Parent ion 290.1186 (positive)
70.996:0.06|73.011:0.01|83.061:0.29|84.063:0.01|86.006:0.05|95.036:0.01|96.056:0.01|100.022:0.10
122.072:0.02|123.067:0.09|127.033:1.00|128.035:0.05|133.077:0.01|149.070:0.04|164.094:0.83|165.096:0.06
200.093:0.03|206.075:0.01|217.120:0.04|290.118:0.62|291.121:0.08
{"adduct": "[M+H]+", "neutral_mass": "289.1110", "formula": "C12H15N7S", "fragments": "164.094 C7H10N5+; 149.070 C6H7N5+; 127.033 C5H7N2S+; 100.022 C4H6NS+; 86.006 C3H4NS+", "smiles": "CCc1cc(NCc2csc(NC)n2)n2ncnc2n1", "instrument": "Bruker timsTOF Pro 2", "collision_energy": "20/40/60 eV combined", "ccs": "169.1"}
